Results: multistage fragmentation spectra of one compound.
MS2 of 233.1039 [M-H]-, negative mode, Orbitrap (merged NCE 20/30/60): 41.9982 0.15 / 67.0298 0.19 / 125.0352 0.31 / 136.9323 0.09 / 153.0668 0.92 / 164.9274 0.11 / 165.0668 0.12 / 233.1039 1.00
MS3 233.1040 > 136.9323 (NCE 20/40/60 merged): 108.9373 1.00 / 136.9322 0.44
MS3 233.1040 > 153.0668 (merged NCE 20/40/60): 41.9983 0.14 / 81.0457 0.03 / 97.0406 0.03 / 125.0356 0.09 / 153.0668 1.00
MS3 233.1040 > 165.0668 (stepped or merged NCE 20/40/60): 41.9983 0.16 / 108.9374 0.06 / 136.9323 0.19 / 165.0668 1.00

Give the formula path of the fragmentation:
C11H13N4O2- -(C4H4N2)-> C7H9N2O2-
C11H13N4O2- -(C3H4N2)-> C8H9N2O2-
- Deduce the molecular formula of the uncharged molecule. C11H14N4O2
- Compound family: Organic acids and derivatives > Carboxylic acids and derivatives > Amino acids, peptides, and analogues
- Identify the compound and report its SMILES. O=C1NC(Cc2cnc[nH]2)C(=O)N2CCCC12
- Which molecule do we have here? Cyclo(his-pro)
